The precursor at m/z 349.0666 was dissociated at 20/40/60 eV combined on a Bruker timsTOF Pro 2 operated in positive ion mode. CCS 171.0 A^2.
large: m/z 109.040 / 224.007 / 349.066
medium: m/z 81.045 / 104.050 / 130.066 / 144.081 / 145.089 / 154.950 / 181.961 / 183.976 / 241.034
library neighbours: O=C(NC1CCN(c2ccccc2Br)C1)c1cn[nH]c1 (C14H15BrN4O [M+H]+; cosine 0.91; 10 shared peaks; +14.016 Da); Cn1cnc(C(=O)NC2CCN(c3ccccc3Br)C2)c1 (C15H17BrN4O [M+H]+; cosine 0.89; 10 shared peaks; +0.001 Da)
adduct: [M+H]+
formula: C15H17BrN4O
precursor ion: C15H18BrN4O+
groups: amide; aniline nitrogen; benzene ring; pyrrolidine; imidazole; aryl bromide
smiles: [nH]1cc(C(=O)NC2CCN(c3ccccc3Br)C2)nc1C
